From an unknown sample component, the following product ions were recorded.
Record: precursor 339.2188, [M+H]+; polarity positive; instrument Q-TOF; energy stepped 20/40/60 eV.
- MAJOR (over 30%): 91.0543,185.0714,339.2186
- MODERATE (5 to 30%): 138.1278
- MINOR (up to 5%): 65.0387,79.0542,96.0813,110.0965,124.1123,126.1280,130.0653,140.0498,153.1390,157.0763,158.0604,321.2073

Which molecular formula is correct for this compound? C20H26N4O. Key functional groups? amide, tertiary amine, benzene ring, piperidine, pyrrolidine, pyrazole. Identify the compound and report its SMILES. CN1CCCC2(CCN(C(=O)c3ccn(Cc4ccccc4)n3)C2)C1.
